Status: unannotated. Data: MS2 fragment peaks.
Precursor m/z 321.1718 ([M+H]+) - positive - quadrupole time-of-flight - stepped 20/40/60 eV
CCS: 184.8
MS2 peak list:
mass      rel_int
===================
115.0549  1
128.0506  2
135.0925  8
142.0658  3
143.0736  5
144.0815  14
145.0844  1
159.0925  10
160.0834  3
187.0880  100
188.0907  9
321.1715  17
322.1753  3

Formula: C19H20N4O
Smiles: n1c(C)cc(C(=O)NC2CCCc3c2cnn3C)c2ccccc12
